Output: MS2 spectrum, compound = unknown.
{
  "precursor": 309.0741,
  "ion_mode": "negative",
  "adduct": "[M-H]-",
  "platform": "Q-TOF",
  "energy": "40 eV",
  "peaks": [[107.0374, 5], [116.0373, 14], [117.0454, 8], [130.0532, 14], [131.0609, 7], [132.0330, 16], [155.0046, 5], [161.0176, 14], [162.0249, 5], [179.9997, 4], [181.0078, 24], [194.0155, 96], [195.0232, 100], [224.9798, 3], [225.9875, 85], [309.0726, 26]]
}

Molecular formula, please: C14H18N2O2S2. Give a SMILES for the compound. S1(=O)(=O)NC(CSC2CCCCC2)=Nc2ccccc21. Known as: 3-[(cyclohexylsulfanyl)methyl]-2H-1lambda6,2,4-benzothiadiazine-1,1-dione.
